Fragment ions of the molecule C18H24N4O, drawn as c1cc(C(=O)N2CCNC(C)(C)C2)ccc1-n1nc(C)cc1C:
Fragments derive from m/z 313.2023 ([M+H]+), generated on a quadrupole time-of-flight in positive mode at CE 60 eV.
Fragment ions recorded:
- Abundant (over 30%): 103.0548,130.0660 [C9H8N+],156.0697 [C10H8N2+],171.0925 [C11H11N2+],172.1002 [C11H12N2+],199.0876 [C12H11N2O+]
- Less abundant (5 to 30%): 132.0687 [C8H8N2+],144.0815 [C10H10N+],155.0626 [C10H7N2+],170.0847 [C11H10N2+],228.1138 [C13H14N3O+]
Collision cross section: 186.3
